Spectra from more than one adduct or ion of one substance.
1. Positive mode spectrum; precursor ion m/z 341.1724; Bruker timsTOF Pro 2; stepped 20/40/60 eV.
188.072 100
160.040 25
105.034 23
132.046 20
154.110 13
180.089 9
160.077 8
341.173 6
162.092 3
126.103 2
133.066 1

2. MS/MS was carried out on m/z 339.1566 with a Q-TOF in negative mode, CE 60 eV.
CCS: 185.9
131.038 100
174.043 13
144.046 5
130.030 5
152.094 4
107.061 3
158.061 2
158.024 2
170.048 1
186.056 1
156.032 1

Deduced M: 340.1651 from 341.1724 as [M+H]+, 340.1639 from 339.1566 as [M-H]-.
FORMULA: C17H20N6O2
FRAGMENTS: from the [M-H]- precursor, 152.094 C6H10N5-, 144.046 C9H6NO-, 130.030 C8H4NO-
SMILES: CCOc1ccc2cc(C(=O)N3CCCC(c4nnn[nH]4)C3)[nH]c2c1
